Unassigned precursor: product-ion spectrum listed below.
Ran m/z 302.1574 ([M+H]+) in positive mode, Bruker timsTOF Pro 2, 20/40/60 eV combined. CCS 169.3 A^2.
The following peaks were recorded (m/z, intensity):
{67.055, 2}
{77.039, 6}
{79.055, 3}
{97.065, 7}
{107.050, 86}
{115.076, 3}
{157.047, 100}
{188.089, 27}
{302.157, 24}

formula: C15H21F2NO3
smiles: CN(Cc1ccc(OC(F)F)cc1)C1(CO)CCOCC1
